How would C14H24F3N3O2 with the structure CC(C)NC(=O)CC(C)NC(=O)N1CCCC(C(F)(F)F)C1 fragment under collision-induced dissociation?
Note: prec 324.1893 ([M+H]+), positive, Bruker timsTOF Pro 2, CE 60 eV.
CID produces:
97.045:100[C6H6F+] 117.051:82[C6H7F2+] 77.020:64[C3H3F2+] 154.084:58[C6H11F3N+] 180.063:42[C7H9F3NO+] 137.058:29[C6H8F3+] 77.038:12 70.029:12[C3H4NO+] 73.045:10[C4H6F+] 95.010:9[C3H2F3+] 138.053:9[C5H7F3N+] 86.060:9[C4H8NO+] 109.026:7[C4H4F3+] 152.069:5[C6H9F3N+] 69.034:5[C4H5O+] 134.078:4[C6H10F2N+] 95.029:4 89.020:3[C4H3F2+]
